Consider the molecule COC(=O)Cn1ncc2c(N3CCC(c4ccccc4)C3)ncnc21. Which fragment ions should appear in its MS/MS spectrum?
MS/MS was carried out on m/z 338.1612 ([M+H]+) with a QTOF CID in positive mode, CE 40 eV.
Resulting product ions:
strong (>30%): 220.0837
medium (5-30%): 338.1624 131.0864 278.1412 91.0553 163.0623
weak (<5%): 160.0629 208.0835
